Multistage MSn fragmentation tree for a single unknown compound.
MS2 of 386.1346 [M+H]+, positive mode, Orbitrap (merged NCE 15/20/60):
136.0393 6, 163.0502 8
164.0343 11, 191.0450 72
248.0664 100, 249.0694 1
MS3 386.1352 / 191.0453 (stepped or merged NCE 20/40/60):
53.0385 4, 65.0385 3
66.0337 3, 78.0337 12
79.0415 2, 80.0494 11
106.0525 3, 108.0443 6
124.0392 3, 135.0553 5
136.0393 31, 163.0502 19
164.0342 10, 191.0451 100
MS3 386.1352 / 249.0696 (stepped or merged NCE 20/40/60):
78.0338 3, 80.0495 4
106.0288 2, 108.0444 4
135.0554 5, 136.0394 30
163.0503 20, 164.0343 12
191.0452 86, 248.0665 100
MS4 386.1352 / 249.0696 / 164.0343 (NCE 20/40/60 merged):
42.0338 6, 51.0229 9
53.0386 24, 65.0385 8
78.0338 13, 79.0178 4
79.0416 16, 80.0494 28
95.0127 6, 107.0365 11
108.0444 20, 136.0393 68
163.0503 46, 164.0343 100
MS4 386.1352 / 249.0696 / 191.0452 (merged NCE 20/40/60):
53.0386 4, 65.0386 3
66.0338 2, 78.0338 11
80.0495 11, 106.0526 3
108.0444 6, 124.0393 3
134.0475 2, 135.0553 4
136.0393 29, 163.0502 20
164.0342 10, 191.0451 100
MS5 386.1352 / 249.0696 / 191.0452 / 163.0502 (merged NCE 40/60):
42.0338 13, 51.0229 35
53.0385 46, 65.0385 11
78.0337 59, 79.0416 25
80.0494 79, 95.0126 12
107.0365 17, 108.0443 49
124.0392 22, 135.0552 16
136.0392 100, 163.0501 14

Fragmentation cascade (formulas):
C19H20N3O6+, minus C10H13NO3 gives C9H7N2O3+
- Formula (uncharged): C19H19N3O6
- Structure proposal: COc1cccc(C2C3=C(COC3=O)Nc3c2c(=O)n(C)c(=O)n3C)c1OC
